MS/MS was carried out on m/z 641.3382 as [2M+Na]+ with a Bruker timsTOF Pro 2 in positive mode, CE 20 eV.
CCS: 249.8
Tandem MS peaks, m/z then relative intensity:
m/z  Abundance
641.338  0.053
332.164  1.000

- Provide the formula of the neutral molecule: C17H24FNO3
